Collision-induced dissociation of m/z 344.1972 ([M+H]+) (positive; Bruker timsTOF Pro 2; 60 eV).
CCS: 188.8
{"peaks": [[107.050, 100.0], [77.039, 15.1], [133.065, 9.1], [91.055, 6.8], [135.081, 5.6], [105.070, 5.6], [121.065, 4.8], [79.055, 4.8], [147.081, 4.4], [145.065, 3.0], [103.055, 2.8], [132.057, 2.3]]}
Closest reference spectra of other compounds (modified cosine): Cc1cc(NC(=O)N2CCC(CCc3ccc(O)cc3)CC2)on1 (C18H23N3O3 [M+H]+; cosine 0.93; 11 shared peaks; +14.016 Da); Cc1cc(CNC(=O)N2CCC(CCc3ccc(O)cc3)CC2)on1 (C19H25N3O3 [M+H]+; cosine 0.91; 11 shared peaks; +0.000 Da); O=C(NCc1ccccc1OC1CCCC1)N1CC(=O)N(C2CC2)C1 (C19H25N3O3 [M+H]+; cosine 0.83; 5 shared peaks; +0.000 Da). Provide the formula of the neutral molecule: C19H25N3O3. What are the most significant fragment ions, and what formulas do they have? 133.065 C9H9O+, 107.050 C7H7O+, 77.039 C6H5+. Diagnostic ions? 107.050 = hydroxybenzyl; 91.055 = benzyl/tropylium; 77.039 = phenyl. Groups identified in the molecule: amide, benzene ring, piperidine. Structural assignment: CCOc1ccc(CCC2CCN(C(=O)c3noc(C)n3)CC2)cc1.
